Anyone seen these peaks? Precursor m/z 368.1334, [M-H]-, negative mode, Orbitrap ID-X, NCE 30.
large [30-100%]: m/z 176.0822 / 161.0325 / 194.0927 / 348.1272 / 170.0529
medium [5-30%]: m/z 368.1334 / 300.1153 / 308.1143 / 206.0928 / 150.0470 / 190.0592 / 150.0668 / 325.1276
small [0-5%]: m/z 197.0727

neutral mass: 369.1413
formula: C16H18F3N5O2
rdbe: 9
smiles: CC1Cc2c(C(=O)N3CCc4[nH]nc(C(F)(F)F)c4C3)n[nH]c2C(C)O1
